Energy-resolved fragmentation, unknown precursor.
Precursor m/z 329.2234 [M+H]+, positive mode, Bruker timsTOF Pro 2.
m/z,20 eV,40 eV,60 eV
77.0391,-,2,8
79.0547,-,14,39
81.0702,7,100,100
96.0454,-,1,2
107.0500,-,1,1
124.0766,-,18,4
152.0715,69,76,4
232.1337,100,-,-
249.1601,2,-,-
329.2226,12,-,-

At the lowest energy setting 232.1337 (C14H18NO2+) is the base peak; at the highest, 81.0702 (C6H9+) is.
Question: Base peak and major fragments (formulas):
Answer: 232.1337 C14H18NO2+; 152.0715 C8H10NO2+; 124.0766 C7H10NO+; 81.0702 C6H9+; 79.0547 C6H7+
Question: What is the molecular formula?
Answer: C20H28N2O2
Question: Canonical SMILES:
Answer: C1C=CCC(C(=O)NC2C=CCCC2)C1C(=O)NC1C=CCCC1
